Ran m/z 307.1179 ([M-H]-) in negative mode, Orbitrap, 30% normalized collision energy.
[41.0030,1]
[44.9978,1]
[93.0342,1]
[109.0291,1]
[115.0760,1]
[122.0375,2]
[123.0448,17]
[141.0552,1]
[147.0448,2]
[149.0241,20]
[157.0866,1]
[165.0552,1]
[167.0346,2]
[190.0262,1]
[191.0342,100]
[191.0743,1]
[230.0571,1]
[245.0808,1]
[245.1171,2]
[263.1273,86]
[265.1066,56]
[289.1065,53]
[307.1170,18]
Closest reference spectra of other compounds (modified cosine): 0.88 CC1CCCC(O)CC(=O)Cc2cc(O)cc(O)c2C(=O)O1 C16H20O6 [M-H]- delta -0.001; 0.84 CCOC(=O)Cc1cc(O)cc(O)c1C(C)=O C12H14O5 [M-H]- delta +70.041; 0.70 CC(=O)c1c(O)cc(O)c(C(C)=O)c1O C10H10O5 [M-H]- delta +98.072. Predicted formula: C16H20O6. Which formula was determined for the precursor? C16H19O6-. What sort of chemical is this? Macrolides and analogues. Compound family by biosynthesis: Polyketides > Macrolides. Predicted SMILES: c1c(O)cc2c(c1O)C(=O)CC(O)CCCC(C)OC(=O)C2. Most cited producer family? Pleosporaceae.
